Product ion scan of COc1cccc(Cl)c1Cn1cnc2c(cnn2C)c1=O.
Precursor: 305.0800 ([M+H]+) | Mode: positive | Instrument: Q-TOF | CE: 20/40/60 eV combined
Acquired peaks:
# mz  Int.
155.0262  100
125.0157  79
89.0393  15
127.0313  8
99.0002  8
91.0547  6
CCS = 162.2
